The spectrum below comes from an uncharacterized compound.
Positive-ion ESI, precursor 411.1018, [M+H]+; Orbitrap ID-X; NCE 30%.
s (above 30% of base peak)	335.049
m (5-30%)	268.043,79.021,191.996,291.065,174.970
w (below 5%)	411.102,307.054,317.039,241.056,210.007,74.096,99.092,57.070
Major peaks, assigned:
335.049 C18H11N2O3S+, 268.043 C15H10NO2S+
What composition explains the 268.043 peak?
C15H10NO2S+
Neutral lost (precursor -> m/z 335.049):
C3H8O2
MolecularFormula:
C21H18N2O5S
Compute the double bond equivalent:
14
2D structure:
c1(=O)sc2ccccc2c2c1C(c1cccnc1)C(C(=O)OCCOC)=C(N)O2
